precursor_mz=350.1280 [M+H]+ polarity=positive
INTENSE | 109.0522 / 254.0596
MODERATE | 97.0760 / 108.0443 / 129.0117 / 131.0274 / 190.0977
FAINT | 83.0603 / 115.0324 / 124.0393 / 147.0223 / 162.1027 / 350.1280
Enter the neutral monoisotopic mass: 349.1209
Identify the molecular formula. C15H19N5O3S
Structure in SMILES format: Cc1cc(C)n(C(CNS(=O)(=O)c2cn(C)cn2)c2ccco2)n1
Instrument: Orbitrap ID-X
CE: NCE 20%
